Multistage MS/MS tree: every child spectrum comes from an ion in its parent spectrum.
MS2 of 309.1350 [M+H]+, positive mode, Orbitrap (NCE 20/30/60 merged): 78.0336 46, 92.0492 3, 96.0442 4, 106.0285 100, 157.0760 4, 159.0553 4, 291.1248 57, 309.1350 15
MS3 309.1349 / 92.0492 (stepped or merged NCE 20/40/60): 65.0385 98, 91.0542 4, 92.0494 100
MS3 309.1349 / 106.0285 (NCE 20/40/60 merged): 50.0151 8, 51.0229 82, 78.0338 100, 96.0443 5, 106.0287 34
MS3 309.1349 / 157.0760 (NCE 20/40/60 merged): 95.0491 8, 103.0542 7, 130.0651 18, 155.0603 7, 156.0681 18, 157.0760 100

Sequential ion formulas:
C17H17N4O2+, minus C11H13N3O gives C6H4NO+
C17H17N4O2+, minus C7H8N2O2 gives C10H9N2+
Formula	C17H16N4O2
Class	Azoles / Pyrazoles
Smiles	c1ccc(C(=O)Nc2c(C)n(C)n(-c3ccccc3)c2=O)cn1
Name	nifenazone
